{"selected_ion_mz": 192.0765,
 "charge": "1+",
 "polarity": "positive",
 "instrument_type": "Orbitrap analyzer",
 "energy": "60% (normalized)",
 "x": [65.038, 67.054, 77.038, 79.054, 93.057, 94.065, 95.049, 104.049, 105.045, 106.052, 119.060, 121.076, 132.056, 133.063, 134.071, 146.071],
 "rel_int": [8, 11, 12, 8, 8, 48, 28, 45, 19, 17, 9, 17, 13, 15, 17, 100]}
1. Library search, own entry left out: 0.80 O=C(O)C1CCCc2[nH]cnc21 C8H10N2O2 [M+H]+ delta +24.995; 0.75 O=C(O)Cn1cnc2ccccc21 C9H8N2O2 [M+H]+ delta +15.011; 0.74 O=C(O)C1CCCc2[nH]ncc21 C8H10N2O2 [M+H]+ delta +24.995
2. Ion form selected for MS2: [M+H]+
3. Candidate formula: C9H9N3O2
4. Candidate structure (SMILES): Cc1cnc2nn(CC(=O)O)cc2c1
